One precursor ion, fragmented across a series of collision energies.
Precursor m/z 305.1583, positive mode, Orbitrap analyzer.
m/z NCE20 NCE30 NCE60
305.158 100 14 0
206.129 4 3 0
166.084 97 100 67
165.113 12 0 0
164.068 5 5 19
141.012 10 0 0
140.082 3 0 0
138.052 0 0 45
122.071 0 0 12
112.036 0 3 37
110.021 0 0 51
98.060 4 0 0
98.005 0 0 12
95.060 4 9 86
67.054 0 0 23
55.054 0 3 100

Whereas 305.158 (C13H20F3N4O+) is the most intense fragment under gentle conditions, 55.054 (C4H7+) prevails under harsh ones.
ADDUCT: [M+H]+
FORMULA: C13H19F3N4O
SMILES: CC(C(=O)NC1CCN(CC(F)(F)F)CC1)n1cccn1
